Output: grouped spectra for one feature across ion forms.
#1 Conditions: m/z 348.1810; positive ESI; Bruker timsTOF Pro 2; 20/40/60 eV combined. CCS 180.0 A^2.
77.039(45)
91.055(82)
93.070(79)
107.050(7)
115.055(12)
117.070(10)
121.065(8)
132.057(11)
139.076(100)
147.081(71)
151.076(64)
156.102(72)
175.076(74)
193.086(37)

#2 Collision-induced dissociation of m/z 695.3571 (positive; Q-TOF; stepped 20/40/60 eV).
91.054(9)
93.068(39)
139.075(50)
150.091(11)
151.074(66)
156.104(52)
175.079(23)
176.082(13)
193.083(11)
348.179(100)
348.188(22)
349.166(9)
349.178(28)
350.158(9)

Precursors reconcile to 347.1737 from 348.1810 as [M+H]+, 347.1749 from 695.3571 as [2M+H]+.
Formula	C19H25NO5
Fragments	from the [M+H]+ precursor, 175.076 C11H11O2+; 156.102 C8H14NO2+; 139.076 C8H11O2+; 93.070 C7H9+; 91.055 C7H7+
Smiles	COc1cccc(C(C)(CC(=O)O)NC(=O)C2CC23CCOCC3)c1
